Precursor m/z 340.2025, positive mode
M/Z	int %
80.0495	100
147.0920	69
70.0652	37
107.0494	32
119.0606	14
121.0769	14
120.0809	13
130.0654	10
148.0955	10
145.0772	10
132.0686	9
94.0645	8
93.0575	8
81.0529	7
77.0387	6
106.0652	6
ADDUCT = [M+H]+
FORMULA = C20H25N3O2
PRECURSOR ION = C20H26N3O2+
SMILES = CC(CCc1ccc(O)cc1)NC(=O)N1CCCC1c1ccncc1
INSTRUMENT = Bruker timsTOF Pro 2
COLLISION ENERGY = 60 eV
CCS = 178.8
